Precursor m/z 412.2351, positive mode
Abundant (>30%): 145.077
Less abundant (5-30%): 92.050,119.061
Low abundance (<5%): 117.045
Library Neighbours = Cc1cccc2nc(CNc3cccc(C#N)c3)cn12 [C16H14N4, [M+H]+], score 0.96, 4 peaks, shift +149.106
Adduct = [M+H]+
Formula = C22H29N5O3
Fragments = 145.077 C9H9N2+; 119.061 C7H7N2+
Smiles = CCOC1(c2nc(C3CCCO3)no2)CCN(Cc2cn3cc(C)ccc3n2)CC1
Instrument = Bruker timsTOF Pro 2
Collision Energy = 60 eV
Ccs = 198.6
